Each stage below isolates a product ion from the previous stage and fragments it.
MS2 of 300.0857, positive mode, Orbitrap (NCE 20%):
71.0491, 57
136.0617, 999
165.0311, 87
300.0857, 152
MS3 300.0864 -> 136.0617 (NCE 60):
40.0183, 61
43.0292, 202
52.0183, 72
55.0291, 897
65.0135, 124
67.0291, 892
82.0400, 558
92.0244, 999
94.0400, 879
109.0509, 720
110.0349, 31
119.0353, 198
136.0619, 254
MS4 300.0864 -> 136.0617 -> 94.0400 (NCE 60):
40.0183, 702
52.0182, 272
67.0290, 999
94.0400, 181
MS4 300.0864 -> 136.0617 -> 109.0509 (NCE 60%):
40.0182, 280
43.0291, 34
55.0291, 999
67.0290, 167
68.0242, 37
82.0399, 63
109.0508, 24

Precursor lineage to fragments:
C10H15N5O4P+ -(C5H9O4P)-> C5H6N5+ -(CH2N2)-> C4H4N3+
C10H15N5O4P+ -(C5H9O4P)-> C5H6N5+ -(CHN)-> C4H5N4+
In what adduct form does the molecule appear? [M+H]+
Which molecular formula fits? C10H14N5O4P
Proposed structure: Nc1ncc2ncn(CC3(OCP(=O)(O)O)CC3)c2n1
What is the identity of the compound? Besifovir
